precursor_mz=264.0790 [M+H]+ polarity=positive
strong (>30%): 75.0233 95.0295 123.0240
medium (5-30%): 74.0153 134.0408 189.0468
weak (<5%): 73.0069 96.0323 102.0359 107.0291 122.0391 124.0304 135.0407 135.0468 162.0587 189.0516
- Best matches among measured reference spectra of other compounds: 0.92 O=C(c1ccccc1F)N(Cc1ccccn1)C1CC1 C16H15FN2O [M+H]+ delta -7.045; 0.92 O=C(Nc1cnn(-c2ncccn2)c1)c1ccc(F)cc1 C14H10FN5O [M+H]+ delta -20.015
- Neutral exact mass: 263.0706
- Possible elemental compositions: C12H10FN3O3 (+4.2 ppm), C6H12F3N3O5 (-4.5 ppm), C9H14FN3O3S (-8.6 ppm), C7H10F5N3O2 (+9.1 ppm); 29 CHNOPSFCl formulas within 10 ppm
- Composition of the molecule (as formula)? C12H10FN3O3
- Assign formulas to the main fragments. 123.0240 C7H4FO+; 95.0295 C6H4F+; 75.0233 C6H3+
- Can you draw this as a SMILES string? O=C(O)Cn1cc(NC(=O)c2ccccc2F)cn1
- Known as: 2-[4-(2-fluorobenzamido)-1H-pyrazol-1-yl]acetic acid
- Instrument: Bruker timsTOF Pro 2
- Energy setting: 60 eV
- Collision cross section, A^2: 159.6
